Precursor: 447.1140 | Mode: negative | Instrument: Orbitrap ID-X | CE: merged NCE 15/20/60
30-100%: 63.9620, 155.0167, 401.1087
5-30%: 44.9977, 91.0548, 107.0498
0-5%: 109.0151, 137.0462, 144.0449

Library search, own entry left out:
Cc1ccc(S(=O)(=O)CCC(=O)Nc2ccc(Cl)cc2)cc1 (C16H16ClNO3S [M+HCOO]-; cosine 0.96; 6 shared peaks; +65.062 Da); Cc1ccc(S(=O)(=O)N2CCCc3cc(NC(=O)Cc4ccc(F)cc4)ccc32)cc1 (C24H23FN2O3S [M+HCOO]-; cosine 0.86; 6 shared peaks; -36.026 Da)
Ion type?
[M+HCOO]-
What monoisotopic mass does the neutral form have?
402.1162
Formulas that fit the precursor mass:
C15H24F2O8S (-0.5 ppm), C19H19FN4O3S (-1.0 ppm), C13H22Cl2F2N6O2 (+2.1 ppm), C18H26O6S2 (-3.2 ppm), C19H17ClF2N6 (-3.3 ppm); 90 CHNOPSFCl formulas within 5 ppm
Which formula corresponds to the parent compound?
C19H19FN4O3S
Which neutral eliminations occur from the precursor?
CH2O2 (formic acid from the adduct) to 401.1087
Unsaturation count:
12
Enter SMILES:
Cc1ccc(S(=O)(=O)CCC(=O)Nc2ncn(Cc3cccc(F)c3)n2)cc1
